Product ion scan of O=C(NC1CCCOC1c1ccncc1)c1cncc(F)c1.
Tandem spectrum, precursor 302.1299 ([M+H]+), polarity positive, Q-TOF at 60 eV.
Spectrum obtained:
strong (>30%): 134.0606
medium (5-30%): 80.0499 [C5H6N+] 106.0658
weak (<5%): 79.0419 [C5H5N+] 162.0927
